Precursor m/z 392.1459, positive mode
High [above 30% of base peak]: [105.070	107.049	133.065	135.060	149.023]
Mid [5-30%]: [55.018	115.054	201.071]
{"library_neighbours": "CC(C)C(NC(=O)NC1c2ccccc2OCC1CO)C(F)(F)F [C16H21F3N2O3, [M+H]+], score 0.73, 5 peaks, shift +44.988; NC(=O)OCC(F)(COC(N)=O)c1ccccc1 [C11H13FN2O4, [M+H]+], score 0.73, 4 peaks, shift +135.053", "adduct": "[M+H-H2O]+", "neutral_mass": "409.1489", "candidate_formulas": "C19H27N3O3S2 (-0.5 ppm), C24H21F2NO3 (+0.6 ppm), C16H28FN3O4S2 (-3.3 ppm), C14H27F3NO7P (+3.6 ppm), C17H32NO4PS2 (-4.5 ppm); 73 CHNOPSFCl formulas within 5 ppm", "formula": "C24H21F2NO3", "fragments": "135.060 C9H8F+; 133.065 C9H9O+; 105.070 C8H9+", "class": "Lactams / Beta lactams", "smiles": "O=C1C(CCC(O)c2ccc(F)cc2)C(c2ccc(O)cc2)N1c1ccc(F)cc1", "name": "Ezetimibe", "instrument": "Orbitrap ID-X", "collision_energy": "NCE 60"}
